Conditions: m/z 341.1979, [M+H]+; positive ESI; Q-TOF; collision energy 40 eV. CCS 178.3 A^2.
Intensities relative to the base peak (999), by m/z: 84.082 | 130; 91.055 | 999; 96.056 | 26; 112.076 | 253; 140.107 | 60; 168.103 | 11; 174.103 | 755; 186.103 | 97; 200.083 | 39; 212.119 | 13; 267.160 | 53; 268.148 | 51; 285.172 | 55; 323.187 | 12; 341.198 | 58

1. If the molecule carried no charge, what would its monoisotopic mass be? 340.1899
2. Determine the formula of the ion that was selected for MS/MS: C19H25N4O2+
3. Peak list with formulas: 174.103 C10H12N3+; 112.076 C6H10NO+; 91.055 C7H7+
4. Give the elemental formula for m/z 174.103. C10H12N3+
5. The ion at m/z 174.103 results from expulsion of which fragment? C9H13NO2
6. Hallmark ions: 91.055 = benzyl/tropylium, 84.082 = tetrahydropyridinium (piperidine type)
7. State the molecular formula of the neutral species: C19H24N4O2
8. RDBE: 10
9. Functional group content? amide; benzene ring; piperidine; imidazole
10. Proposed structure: C(C)C(=O)N1CCCC(C(=O)Nc2nccn2Cc2ccccc2)C1
